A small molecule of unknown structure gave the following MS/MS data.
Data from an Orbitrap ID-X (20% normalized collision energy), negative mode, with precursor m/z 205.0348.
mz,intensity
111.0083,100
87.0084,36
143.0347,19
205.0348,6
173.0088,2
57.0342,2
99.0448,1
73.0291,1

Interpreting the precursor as [M-H]- gives M = 205.0348 + 1.0073, i.e. 206.0421 Da.
The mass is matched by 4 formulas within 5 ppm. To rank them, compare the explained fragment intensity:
C7H10O7 -2.8 ppm, 100%
C8H11FO3S +3.8 ppm, 87%
C8H9ClF2N2 -0.8 ppm, 0%
C6H5F3N4O +2.6 ppm, 0%
A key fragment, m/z 143.0347, matches C6H7O4- derived from C7H10O7 and has no counterpart in C8H11FO3S.
The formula C7H10O7 best accounts for the observed fragments, at -2.8 ppm and RDBE 3.
So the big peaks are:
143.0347 C6H7O4-, loss of CH2O3
111.0083 C5H3O3-, loss of C2H6O4
87.0084 C3H3O3-, loss of C4H6O4
ID: COC(=O)CC(O)(CC(=O)O)C(=O)O  FORMULA: C7H10O7
Pathway/superclass/class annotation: Fatty acids / Fatty Acids and Conjugates
